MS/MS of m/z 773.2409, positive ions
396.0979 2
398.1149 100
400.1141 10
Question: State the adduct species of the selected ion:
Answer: [2M+Na]+
Question: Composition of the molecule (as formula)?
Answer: C18H21N3O4S
Question: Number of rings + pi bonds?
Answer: 10
Question: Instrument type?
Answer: Bruker timsTOF Pro 2
Question: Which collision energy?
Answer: 40 eV
Question: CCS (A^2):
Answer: 258.4
